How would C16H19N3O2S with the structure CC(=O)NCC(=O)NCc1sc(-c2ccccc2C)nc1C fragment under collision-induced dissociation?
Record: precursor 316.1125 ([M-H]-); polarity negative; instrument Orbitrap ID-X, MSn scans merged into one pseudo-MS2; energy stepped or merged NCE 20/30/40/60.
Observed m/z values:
strong (>30%): 316.112 [C16H18N3O2S-] 274.102 [C14H16N3OS-] 115.051 [C4H7N2O2-] 73.041 [C2H5N2O-] 70.996 41.998 [CNO-]
medium (5-30%): 217.080 [C12H13N2S-] 188.054 [C11H10NS-] 157.044 [C6H9N2OS-] 127.051 [C5H7N2O2-] 123.056 100.022 [C4H6NS-] 97.041 [C4H5N2O-] 73.012
weak (<5%): 199.054 150.038 98.007 [C4H4NS-]
